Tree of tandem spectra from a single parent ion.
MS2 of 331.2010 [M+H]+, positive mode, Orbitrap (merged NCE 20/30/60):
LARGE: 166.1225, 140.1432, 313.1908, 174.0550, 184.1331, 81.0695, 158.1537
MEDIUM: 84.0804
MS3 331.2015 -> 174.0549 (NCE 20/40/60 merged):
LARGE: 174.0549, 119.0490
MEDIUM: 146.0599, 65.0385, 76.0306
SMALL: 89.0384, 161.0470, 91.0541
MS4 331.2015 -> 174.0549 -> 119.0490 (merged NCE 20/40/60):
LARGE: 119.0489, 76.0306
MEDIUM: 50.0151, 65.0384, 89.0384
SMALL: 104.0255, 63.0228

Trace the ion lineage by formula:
C19H27N2O3+ -(C9H19NO)-> C10H8NO2+ -(C2HNO)-> C8H7O+
FORMULA: C19H26N2O3
SMILES: O=C(c1cc2cc(OC)ccc2[nH]1)N1CCC(CC(C)(C)O)CC1
